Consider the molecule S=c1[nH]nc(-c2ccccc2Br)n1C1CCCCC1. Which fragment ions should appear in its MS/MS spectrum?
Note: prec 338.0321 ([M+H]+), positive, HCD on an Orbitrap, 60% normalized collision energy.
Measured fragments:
• 55.0541, 58
• 73.9931, 3
• 75.0009, 6
• 83.0853, 16
• 104.0492, 7
• 118.0523, 12
• 119.0601, 75
• 135.0134, 2
• 177.0352, 40
• 180.9520, 9
• 181.9597, 40
• 196.9706, 9
• 197.9783, 24
• 213.9318, 3
• 221.9659, 3
• 255.9534, 100
